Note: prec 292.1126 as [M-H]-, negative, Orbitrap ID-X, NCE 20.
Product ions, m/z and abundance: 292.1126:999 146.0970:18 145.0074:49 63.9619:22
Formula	C14H19N3O2S
Smiles	Cc1cc(C)cc(C(C)NS(=O)(=O)c2cn(C)cn2)c1
Name	N-[1-(3,5-dimethylphenyl)ethyl]-1-methyl-1H-imidazole-4-sulfonamide
